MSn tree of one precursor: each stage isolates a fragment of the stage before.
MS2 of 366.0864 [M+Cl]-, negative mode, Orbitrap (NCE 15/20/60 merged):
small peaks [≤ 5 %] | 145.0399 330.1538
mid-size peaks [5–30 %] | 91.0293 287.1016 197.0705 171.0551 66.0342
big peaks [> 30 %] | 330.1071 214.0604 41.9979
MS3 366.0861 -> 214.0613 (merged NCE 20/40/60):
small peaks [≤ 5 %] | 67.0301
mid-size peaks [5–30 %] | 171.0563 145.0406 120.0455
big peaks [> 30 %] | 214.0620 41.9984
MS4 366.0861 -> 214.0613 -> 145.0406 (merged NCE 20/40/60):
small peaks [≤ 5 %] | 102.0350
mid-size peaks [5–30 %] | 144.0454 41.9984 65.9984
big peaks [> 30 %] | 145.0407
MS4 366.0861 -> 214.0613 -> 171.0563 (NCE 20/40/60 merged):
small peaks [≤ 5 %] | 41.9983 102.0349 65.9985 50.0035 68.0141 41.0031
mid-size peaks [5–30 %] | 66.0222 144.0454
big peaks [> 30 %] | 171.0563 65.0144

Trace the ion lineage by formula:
C16H17ClN3O5- -(C5H9ClO3)-> C11H8N3O2- -(C3H3NO)-> C8H5N2O-
C16H17ClN3O5- -(C5H9ClO3)-> C11H8N3O2- -(CHNO)-> C10H7N2O-
Question: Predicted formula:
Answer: C16H17N3O5
Question: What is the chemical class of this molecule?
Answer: Pyrimidine 2-deoxyribonucleosides
Question: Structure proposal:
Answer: O=C(Nc1ccn(C2CC(O)C(CO)O2)c(=O)n1)c1ccccc1
Question: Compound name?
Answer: N4-Benzoyl-2'-deoxycytidine
